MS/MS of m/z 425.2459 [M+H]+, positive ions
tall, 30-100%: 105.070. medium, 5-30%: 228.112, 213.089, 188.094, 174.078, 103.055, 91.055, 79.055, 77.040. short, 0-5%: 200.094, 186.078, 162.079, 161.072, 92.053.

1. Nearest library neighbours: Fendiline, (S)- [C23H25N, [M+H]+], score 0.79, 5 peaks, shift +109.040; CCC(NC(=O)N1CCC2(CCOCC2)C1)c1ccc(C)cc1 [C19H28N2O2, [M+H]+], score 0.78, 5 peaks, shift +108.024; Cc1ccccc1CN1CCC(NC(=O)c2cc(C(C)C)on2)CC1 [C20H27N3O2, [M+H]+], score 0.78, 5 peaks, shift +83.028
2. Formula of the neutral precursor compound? C26H28N6
3. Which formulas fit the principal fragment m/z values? 228.112 C11H12N6+, 188.094 C9H10N5+, 174.078 C8H8N5+, 105.070 C8H9+, 103.055 C8H7+, 91.055 C7H7+, 79.055 C6H7+, 77.040 C6H5+
4. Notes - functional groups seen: tertiary amine, benzene ring, pyridine, piperazine
5. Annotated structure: Cc1ccccc1Cn1c(-c2ccccn2)nnc1N1CCN(Cc2ccccc2)CC1
6. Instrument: Bruker timsTOF Pro 2
7. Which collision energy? 60 eV
8. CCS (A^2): 205.1
